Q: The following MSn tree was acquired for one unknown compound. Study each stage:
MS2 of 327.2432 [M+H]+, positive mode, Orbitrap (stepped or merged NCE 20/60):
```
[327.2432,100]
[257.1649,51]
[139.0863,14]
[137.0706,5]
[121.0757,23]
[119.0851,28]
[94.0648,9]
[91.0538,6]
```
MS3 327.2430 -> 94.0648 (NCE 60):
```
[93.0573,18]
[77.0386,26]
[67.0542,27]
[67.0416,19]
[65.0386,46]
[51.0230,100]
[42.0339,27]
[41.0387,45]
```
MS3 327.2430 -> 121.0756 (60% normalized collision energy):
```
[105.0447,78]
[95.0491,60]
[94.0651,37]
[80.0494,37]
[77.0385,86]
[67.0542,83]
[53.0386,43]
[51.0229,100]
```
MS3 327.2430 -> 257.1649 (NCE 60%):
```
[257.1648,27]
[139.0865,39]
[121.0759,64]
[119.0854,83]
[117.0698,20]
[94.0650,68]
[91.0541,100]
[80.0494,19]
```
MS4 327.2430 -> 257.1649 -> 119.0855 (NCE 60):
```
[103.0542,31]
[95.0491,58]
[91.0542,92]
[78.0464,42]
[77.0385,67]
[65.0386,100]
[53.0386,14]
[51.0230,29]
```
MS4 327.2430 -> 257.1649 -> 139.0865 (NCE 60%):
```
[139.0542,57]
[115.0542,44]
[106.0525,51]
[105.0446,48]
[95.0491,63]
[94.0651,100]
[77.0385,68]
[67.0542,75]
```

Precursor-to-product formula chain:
C21H31N2O+ -(C15H23NO)-> C6H8N+
C21H31N2O+ -(C14H22O)-> C7H9N2+
C21H31N2O+ -(C5H10)-> C16H21N2O+ -(C7H10N2O)-> C9H11+
C21H31N2O+ -(C5H10)-> C16H21N2O+ -(C9H10)-> C7H11N2O+
So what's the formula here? C21H30N2O. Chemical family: Ethers. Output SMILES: c1(C)cc(NC(CC)CC)c(C)c(Oc2c(C)cc(C)cc2C)n1.
